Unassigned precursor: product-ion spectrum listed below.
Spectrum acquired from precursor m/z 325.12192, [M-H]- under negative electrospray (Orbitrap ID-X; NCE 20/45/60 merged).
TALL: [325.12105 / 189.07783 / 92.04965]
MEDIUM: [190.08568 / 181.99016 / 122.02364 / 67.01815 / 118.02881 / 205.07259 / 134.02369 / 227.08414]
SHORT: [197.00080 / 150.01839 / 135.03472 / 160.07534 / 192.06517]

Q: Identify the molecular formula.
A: C15H22N2O4S
Q: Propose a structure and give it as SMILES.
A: CC(C)(C)NS(=O)(=O)c1ccc(NC(=O)C2CCCO2)cc1
